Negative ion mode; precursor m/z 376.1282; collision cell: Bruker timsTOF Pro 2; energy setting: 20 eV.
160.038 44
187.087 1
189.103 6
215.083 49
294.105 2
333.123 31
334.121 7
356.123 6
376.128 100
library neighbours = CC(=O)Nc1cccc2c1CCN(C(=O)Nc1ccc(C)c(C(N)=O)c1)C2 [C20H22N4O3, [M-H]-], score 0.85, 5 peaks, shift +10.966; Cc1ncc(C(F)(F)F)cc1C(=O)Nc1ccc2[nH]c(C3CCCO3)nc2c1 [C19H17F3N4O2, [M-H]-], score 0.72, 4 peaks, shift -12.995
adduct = [M-H]-
neutral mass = 377.1351
candidate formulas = C19H18F3N3O2 (+1.0 ppm), C16H20ClN7O2 (-3.2 ppm), C14H27ClF2NO4P (+5.4 ppm); 104 CHNOPSFCl formulas within 10 ppm
formula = C19H18F3N3O2
fragments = 356.123 C19H16F2N3O2-, 334.121 C17H15F3N3O-, 215.083 C12H11N2O2-, 189.103 C11H13N2O-, 160.038 C7H5F3N-
rdbe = 11
smiles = CC(=O)Nc1cccc2c1CCN(C(=O)Nc1ccc(C(F)(F)F)cc1)C2
